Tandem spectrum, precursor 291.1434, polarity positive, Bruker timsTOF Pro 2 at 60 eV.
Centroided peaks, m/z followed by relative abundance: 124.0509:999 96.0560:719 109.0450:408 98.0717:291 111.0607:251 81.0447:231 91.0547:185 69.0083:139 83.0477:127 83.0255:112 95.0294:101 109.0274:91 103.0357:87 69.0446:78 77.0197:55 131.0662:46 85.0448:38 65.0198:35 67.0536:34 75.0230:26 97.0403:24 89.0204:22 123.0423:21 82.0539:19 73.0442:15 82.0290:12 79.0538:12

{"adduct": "[M+H]+", "formula": "C12H17F3N4O", "smiles": "Cn1ccc(NC(=O)NC(C2CCCC2)C(F)(F)F)n1", "name": "1-(1-cyclopentyl-2,2,2-trifluoroethyl)-3-(1-methyl-1H-pyrazol-3-yl)urea"}
